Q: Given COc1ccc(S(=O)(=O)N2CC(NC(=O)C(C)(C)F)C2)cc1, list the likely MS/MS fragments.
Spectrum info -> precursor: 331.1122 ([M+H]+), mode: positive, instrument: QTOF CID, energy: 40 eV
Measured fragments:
- high: 171.012; 123.045; 107.050; 77.039
- mid: 155.017; 135.056; 92.027
- low: 95.050
Ion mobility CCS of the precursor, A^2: 172.3
